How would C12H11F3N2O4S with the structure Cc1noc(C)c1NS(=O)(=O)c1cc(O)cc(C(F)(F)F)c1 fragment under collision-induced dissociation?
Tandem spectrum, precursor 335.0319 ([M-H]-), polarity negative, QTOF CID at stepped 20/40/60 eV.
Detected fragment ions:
Dominant (>30%):
160.014	161.021	224.984
Intermediate (5-30%):
159.007	177.018	335.033
Minor (<5%):
175.036	223.973	230.041
